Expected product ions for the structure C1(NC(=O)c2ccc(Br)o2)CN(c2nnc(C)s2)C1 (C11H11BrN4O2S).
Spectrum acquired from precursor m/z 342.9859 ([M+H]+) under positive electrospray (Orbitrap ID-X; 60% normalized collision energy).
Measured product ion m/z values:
ProductMz: 227.9655 197.9546 172.9230 171.9390 154.0430 128.0273 120.0439 116.9331 116.0272 113.0163 99.0007 95.0599 86.0055 78.0460 71.9898 69.0443 67.0413 58.9947 54.0336 42.0337
Int.: 4.8 5.7 100.0 9.7 41.9 10.2 7.3 4.6 6.7 26.6 15.9 11.0 27.7 4.0 12.3 10.8 7.2 3.7 18.1 7.8
assignment: [C8H7BrNO2+] [C7H5BrNO+] [C5H2BrO2+] [C5H3BrNO+] [C6H8N3S+] [C4H6N3S+] [C7H6NO+] [C3H2Br+] [C3H6N3S+] [C4H5N2S+] [C3H3N2S+] - - - - [C3H5N2+] [C4H5N+] - [C3H4N+] [C2H4N+]
